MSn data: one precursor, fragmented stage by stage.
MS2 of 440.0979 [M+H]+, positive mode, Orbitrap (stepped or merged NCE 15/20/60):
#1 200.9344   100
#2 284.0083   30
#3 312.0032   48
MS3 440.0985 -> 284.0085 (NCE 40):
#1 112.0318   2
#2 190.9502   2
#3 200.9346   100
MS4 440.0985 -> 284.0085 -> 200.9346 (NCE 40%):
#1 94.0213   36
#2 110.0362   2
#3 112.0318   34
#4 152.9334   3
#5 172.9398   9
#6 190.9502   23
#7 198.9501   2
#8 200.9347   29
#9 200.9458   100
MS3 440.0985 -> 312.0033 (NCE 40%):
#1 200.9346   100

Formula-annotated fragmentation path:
C19H24BrFN3O3+ -(C7H12N2O2)-> C12H12BrFNO+ -(C5H9N)-> C7H3BrFO+
C19H24BrFN3O3+ -(C6H12N2O)-> C13H12BrFNO2+
Composition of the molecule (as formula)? C19H23BrFN3O3. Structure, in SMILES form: CC1CCNC(=O)C1NC(=O)C1CCCCN1C(=O)c1ccc(Br)c(F)c1.
